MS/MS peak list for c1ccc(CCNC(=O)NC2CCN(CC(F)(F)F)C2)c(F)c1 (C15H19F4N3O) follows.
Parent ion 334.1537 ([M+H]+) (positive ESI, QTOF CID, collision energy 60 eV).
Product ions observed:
77.039;61
83.011;222 "C2H2F3+"
103.055;244
110.022;999 "C3H3F3N+"
112.037;71 "C3H5F3N+"
123.061;119
150.054;78 "C6H7F3N+"
152.069;703 "C6H9F3N+"
CCS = 167.1
